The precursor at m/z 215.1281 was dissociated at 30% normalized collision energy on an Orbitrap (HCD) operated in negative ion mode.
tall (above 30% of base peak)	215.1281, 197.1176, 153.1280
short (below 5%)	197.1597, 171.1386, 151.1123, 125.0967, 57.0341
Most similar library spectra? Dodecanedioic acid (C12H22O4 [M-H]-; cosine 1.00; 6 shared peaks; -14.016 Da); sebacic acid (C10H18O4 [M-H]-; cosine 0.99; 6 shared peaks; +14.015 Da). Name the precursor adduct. [M-H]-. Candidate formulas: C12H21FS (+2.7 ppm), C11H20O4 (-3.6 ppm). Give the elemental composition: C11H20O4. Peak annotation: 197.1176 C11H17O3-; 153.1280 C10H17O-. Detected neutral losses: H2O (water) to 197.1176. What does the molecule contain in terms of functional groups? carboxylic acid, long alkyl chain. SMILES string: O=C(O)CCCCCCCCCC(=O)O. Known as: Undecanedioic acid.
